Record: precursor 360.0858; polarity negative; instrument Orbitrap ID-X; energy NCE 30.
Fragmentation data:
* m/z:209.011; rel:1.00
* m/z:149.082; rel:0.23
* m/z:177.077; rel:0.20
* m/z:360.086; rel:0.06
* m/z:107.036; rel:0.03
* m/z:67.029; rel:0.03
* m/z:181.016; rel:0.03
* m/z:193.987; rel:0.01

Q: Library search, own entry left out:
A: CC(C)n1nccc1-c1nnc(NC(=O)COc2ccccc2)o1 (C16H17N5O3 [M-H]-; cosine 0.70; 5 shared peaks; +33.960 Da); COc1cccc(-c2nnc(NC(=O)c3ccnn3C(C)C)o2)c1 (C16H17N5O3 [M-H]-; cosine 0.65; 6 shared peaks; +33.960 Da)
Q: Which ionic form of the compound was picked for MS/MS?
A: [M-H]-
Q: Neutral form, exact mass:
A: 361.0942
Q: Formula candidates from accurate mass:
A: C11H17Cl2N9O (-0.7 ppm), C12H22F2NO5PS (+1.8 ppm), C12H21ClFNO8 (-2.5 ppm), C16H16ClN5O3 (-3.0 ppm); 53 CHNOPSFCl formulas within 5 ppm
Q: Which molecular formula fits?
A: C16H16ClN5O3
Q: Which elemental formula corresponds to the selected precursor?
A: C16H15ClN5O3-
Q: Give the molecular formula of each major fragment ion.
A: 177.077 C8H9N4O-, 149.082 C7H9N4-, 107.036 C4H3N4-
Q: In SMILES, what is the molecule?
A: COc1ccc(Cl)cc1C(=O)Nc1nnc(-c2ccnn2C(C)C)o1
